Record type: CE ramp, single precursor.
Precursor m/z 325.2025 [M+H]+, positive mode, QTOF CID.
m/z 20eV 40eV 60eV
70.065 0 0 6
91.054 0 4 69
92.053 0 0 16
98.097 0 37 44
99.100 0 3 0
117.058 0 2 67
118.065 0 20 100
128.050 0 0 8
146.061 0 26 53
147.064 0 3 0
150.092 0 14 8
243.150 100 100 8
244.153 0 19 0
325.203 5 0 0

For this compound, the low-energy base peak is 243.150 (C15H19N2O+) and the high-energy base peak is 118.065 (C8H8N+).
Identify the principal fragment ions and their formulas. 243.150 C15H19N2O+, 150.092 C9H12NO+, 146.061 C9H8NO+, 118.065 C8H8N+, 117.058 C8H7N+, 98.097 C6H12N+, 91.054 C7H7+. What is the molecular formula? C19H24N4O. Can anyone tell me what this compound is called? 3-(2-{2-[(4-methyl-1H-pyrazol-1-yl)methyl]piperidine-1-carbonyl}cyclopropyl)pyridine. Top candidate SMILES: Cc1cnn(CC2CCCCN2C(=O)C2CC2c2cccnc2)c1.
